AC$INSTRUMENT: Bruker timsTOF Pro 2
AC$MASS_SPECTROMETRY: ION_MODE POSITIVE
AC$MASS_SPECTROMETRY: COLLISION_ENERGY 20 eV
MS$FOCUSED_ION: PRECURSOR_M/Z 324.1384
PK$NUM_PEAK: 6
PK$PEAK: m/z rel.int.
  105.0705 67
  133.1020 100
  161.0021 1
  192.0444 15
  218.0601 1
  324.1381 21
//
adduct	[M+H]+
neutral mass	323.1304
precursor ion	C15H22N3O3S+
fragments	133.1020 C10H13+; 105.0705 C8H9+
formula	C15H21N3O3S
smiles	Cc1ccc(CC(C)N(C)S(=O)(=O)c2c(N)noc2C)cc1
